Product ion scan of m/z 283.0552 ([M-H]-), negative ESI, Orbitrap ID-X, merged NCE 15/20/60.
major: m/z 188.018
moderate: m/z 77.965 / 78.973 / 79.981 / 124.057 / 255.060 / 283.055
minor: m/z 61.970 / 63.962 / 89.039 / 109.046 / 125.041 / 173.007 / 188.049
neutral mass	284.0631
formula	C12H13FN2O3S
smiles	Cc1c(F)cccc1S(=O)(=O)NCCc1cnoc1
